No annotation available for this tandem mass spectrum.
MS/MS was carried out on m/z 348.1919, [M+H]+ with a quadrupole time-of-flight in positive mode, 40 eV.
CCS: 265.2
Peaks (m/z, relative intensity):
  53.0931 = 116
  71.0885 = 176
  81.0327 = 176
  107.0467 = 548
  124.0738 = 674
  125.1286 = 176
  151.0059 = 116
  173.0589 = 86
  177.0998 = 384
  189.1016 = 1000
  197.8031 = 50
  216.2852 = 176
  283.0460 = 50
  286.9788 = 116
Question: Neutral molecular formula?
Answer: C18H25N3O4
Question: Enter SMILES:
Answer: O=C(CC1=CCOCC1)NCC1CC(c2nc(C3CC3)no2)CC1O
